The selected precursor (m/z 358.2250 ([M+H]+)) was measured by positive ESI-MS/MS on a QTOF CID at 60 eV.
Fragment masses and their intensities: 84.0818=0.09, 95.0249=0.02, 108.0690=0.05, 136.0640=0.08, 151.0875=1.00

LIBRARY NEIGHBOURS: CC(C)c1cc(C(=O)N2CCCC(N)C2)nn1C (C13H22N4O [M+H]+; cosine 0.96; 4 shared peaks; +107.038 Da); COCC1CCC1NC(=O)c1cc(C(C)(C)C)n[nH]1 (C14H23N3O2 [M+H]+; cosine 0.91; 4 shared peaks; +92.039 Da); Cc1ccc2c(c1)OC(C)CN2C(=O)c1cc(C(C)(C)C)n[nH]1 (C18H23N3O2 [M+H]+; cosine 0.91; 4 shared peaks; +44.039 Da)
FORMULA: C19H27N5O2
PRECURSOR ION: C19H28N5O2+
DIAGNOSTIC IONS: 84.0818 = tetrahydropyridinium (piperidine type)
SMILES: CC(C)(C)c1cc(C(=O)N2CCCCC2c2nnc(C3CCC3)o2)[nH]n1
NAME: 1-(3-tert-butyl-1H-pyrazole-5-carbonyl)-2-(5-cyclobutyl-1,3,4-oxadiazol-2-yl)piperidine
